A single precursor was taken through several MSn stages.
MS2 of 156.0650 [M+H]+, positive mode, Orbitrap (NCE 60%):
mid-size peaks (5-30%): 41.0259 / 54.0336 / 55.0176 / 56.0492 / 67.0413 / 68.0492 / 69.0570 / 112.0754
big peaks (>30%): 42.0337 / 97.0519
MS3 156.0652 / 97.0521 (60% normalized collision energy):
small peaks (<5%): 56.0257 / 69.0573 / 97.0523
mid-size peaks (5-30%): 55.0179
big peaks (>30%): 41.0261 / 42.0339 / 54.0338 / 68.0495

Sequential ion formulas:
C7H10NO3+, minus C2H3O2 gives C5H7NO+
Formula	C7H9NO3
Smiles	Cc1nc(CC)oc1C(=O)O
